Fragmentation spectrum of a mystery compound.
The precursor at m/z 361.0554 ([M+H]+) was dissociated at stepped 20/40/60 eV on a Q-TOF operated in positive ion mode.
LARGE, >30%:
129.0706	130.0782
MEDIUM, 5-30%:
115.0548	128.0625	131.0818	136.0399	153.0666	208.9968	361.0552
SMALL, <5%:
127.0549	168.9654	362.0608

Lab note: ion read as [M+H]+, so M = 361.0554 - 1.0073 = 360.0481 Da.
Elemental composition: C17H17BrN2O2, +2.2 ppm, RDBE 10.
How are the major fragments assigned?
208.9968 C10H10Br+, loss of C7H8N2O2
153.0666 C7H9N2O2+, loss of C10H9Br
136.0399 C7H6NO2+, loss of C10H12BrN
130.0782 C10H10+, loss of C7H8BrN2O2
129.0706 C10H9+, loss of C7H9BrN2O2
128.0625 C10H8+, loss of C7H10BrN2O2
115.0548 C9H7+, loss of C8H11BrN2O2
Result: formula C17H17BrN2O2, SMILES O=C(NC1CC(c2ccc(Br)cc2)C1)c1coc(C2CC2)n1
